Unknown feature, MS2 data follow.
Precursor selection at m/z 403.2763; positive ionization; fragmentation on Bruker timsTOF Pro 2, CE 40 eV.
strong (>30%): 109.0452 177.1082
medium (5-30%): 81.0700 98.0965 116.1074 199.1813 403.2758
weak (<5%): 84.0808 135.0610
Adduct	[M+H]+
Formula	C24H35FN2O2
Smiles	O=C(N1CCC(OCCN2CCCC2)CC1)C1(c2ccc(F)cc2)CCCCC1
